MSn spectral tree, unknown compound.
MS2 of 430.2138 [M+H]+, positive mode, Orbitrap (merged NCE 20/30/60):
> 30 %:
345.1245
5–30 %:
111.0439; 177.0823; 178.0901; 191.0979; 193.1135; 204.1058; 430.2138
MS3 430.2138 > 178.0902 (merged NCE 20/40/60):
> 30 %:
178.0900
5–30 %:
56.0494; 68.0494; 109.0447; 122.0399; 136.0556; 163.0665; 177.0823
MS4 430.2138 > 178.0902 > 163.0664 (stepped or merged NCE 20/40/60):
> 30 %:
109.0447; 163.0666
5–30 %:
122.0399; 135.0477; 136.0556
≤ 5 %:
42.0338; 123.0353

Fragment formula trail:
C23H29FN3O4+ -(C13H18NO4)-> C10H11FN2+ -(CH3)-> C9H8FN2+
{"formula": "C23H28FN3O4", "smiles": "C1CCC(NC(=O)COc2coc(CN3CCN(c4ccccc4F)CC3)cc2=O)C1"}
